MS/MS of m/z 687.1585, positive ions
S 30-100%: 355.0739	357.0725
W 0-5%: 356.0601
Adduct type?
[2M+Na]+
Neutral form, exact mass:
332.0840
What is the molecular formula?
C16H14ClFN4O
MS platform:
Bruker timsTOF Pro 2
Collision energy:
40 eV
Collision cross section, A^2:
260.7
